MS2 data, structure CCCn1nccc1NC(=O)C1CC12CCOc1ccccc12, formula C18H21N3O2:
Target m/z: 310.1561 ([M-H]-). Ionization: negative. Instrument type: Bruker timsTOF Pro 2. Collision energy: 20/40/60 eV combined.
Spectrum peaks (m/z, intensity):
* 82.042;504
* 124.088;366
* 130.043;70
* 141.071;89
* 157.066;151
* 159.082;999
* 185.061;165
* 310.157;825
